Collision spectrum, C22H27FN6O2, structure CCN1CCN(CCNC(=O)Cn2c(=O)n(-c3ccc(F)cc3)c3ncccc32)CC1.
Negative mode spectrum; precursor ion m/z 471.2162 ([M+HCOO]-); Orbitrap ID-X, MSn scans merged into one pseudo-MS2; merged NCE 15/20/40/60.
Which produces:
ions = [(242.073, 100, "C13H9FN3O-"), (212.063, 61, "C12H7FN3-"), (44.998, 30), (228.058, 20, "C12H7FN3O-"), (425.210, 17, "C22H26FN6O2-"), (214.079, 16, "C12H9FN3-"), (118.041, 5, "C6H4N3-"), (187.068, 3), (78.035, 2, "C5H4N-")]
